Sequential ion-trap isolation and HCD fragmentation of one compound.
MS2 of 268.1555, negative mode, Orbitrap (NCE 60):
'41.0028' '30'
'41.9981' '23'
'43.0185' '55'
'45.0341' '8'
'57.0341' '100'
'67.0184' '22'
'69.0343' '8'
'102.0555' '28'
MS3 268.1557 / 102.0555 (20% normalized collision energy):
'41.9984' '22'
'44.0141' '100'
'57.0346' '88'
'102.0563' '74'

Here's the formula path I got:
C14H22NO4-, minus C10H14O2 gives C4H8NO2-
adduct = [M-H]-
formula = C14H23NO4
smiles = CCOC(CC)C(=O)N1CCC2(CC1)CC2C(=O)O
